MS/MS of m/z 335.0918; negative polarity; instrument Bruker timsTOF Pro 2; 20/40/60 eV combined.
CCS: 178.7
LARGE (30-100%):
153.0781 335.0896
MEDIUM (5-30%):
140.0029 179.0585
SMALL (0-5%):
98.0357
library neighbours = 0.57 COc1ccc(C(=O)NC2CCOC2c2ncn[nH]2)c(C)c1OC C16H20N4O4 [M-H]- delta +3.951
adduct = [M-H]-
formula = C15H17ClN4O3
precursor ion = C15H16ClN4O3-
groups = amide, methoxy, benzene ring, aryl chloride
smiles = n1cn[nH]c1C1OCCC1NC(=O)Cc1c(Cl)cccc1OC
